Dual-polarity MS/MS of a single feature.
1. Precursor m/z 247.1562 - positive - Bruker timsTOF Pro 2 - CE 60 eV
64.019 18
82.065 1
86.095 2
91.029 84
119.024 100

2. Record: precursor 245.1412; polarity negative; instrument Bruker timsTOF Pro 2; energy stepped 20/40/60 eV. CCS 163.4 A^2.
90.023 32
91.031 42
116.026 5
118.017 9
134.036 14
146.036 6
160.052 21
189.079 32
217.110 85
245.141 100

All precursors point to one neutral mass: 246.1489 from 247.1562 as [M+H]+, 246.1485 from 245.1412 as [M-H]-.
Composition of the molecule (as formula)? C13H18N4O. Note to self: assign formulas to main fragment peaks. from the [M-H]- precursor, 217.110 C11H13N4O-; 189.079 C9H9N4O-; 160.052 C8H6N3O-; 91.031 C5H3N2-; 90.023 C5H2N2-. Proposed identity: 4-cyano-N-{2-[cyclopropyl(ethyl)amino]ethyl}-1H-pyrrole-2-carboxamide. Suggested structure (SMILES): N(CCN(CC)C1CC1)C(=O)c1cc(C#N)c[nH]1.
